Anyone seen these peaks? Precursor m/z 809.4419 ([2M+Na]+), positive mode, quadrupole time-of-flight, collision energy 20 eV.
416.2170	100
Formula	C21H27N7O
